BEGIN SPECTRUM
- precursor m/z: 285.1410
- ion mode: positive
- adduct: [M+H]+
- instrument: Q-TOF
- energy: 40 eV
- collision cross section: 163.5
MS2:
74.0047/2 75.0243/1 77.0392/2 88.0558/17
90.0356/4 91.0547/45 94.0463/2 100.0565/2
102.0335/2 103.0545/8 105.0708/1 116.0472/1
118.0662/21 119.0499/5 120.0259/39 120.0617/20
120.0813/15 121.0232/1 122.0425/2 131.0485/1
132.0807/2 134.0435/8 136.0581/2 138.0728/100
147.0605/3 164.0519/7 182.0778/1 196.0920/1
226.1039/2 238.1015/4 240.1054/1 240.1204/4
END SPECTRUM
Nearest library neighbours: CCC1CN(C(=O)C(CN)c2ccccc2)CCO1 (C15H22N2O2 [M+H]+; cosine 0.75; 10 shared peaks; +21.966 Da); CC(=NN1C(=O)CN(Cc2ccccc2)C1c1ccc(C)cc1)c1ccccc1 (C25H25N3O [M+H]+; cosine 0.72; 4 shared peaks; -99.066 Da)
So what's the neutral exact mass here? 284.1336
Top-ranked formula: C14H18F2N2O2
Can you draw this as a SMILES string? c1(C(CN)C(=O)N2CCOCC(F)(F)C2)ccccc1
